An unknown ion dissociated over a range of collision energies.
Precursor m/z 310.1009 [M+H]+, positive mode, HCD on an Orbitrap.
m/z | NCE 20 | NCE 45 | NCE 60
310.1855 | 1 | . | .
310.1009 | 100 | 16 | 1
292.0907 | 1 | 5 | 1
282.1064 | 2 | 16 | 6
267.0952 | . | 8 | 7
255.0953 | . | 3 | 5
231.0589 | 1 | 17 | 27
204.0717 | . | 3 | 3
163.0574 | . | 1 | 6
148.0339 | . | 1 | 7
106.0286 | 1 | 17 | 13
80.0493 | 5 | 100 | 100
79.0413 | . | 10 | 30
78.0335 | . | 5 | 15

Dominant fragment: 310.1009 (C17H16N3OS+) at low energy, 80.0493 (C5H6N+) at high energy.
Q: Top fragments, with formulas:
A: 282.1064 C16H16N3S+, 231.0589 C12H11N2OS+, 106.0286 C6H4NO+, 80.0493 C5H6N+, 79.0413 C5H5N+, 78.0335 C5H4N+
Q: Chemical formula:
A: C17H15N3OS
Q: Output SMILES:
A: Cc1ccc(-c2csc(NC(=O)c3ccncc3)n2)cc1C
